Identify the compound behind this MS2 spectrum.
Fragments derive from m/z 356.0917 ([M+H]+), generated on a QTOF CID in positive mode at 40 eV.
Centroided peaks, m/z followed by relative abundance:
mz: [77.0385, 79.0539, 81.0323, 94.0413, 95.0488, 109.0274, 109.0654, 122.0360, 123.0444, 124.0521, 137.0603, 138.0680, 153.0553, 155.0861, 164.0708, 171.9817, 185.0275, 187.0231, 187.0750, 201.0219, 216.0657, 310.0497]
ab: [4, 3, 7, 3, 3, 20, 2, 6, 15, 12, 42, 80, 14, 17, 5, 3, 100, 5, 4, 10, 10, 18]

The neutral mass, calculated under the [M+H]+ assumption, is 356.0917 - 1.0073 = 355.0844 Da.
Formula: C14H17N3O6S, +1.7 ppm, RDBE 8 (one of 114 candidates at 10 ppm).
My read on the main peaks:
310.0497 C12H12N3O5S+, loss of ethanol (C2H6O)
185.0275 C8H9O3S+, loss of C6H9N3O3
137.0603 C8H9O2+, loss of C6H9N3O4S
124.0521 C5H6N3O+, loss of C9H12O5S
123.0444 C7H7O2+, loss of C7H11N3O4S
Assign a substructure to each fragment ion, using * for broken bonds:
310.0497 *C(=O)c1cc(NS(=O)(=O)c2ccc(OC)c(OC)c2)[nH]n1
137.0603 *c1ccc(OC)c(OC)c1
Confirmed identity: ethyl 5-(3,4-dimethoxybenzenesulfonamido)-1H-pyrazole-3-carboxylate, C14H17N3O6S, CCOC(=O)c1cc(NS(=O)(=O)c2ccc(OC)c(OC)c2)[nH]n1
